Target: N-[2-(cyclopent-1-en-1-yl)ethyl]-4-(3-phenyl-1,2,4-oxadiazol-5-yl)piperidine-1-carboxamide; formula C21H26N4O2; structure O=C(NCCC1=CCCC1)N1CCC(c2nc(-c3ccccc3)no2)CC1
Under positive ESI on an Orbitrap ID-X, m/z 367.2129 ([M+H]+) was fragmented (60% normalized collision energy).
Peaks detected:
55.0541 4
56.0493 7
67.0540 39
82.0649 4
84.0806 21
94.0650 5
95.0490 9
95.0853 7
110.0599 11
112.0755 10
145.0395 100
145.0756 2
